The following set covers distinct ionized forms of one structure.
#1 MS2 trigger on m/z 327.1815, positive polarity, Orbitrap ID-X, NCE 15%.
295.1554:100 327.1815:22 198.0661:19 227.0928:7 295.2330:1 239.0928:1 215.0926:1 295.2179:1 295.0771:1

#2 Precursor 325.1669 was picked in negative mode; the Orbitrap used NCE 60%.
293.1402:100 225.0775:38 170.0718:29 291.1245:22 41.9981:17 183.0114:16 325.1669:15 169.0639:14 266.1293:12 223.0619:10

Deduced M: 326.1742 from 327.1815 as [M+H]+, 326.1742 from 325.1669 as [M-H]-.
Question: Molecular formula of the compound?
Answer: C18H22N4O2
Question: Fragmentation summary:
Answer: from the [M+H]+ precursor, 295.1554 C17H19N4O+, 227.0928 C12H11N4O+, 198.0661 C11H8N3O+
Question: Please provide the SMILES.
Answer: COC1(C)CCN(C(=O)c2cccc(Nc3cnccn3)c2)CC1
